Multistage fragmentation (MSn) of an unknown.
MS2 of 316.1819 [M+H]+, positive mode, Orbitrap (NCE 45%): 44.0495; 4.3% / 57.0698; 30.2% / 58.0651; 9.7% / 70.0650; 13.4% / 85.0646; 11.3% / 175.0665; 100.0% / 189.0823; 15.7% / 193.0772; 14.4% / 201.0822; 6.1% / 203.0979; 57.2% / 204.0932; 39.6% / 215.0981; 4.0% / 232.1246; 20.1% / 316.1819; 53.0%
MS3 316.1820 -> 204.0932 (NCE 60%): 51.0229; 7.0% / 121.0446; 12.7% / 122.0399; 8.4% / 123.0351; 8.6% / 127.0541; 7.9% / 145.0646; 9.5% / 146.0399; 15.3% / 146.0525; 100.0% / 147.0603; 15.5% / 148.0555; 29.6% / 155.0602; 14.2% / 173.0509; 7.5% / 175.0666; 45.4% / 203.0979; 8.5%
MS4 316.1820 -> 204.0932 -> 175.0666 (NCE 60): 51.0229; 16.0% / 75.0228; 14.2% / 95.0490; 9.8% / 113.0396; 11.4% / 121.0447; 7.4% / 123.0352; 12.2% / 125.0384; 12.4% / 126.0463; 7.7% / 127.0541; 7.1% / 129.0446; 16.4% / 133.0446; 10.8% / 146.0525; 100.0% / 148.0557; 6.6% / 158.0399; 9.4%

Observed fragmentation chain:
C18H23FN3O+ -(C7H12O)-> C11H11FN3+ -(CH3N)-> C10H8FN2+
FORMULA: C18H22FN3O
SMILES: CCCCC(=O)N1CCCn2nc(-c3ccc(F)cc3)cc2C1
NAME: 1-[2-(4-FLUOROPHENYL)-4H,5H,6H,7H,8H-PYRAZOLO[1,5-A][1,4]DIAZEPIN-5-YL]PENTAN-1-ONE
